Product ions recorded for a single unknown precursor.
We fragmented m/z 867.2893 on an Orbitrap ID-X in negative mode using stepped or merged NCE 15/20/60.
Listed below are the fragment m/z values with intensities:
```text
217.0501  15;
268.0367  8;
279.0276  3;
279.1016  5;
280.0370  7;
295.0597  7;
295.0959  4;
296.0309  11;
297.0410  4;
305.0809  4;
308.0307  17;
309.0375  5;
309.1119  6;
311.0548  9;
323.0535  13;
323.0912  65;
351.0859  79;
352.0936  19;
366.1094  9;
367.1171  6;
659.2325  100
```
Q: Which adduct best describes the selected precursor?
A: [M+HCOO]-
Q: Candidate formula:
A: C39H50O19
Q: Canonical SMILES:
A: COc1ccc(-c2oc3c(CC=C(C)C)c(OC4OC(CO)C(O)C(O)C4O)cc(O)c3c(=O)c2OC2OC(C)C(O)C(O)C2OC2OC(C)C(O)C(O)C2O)cc1
Q: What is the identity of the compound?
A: Epimedin C
Q: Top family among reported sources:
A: Berberidaceae
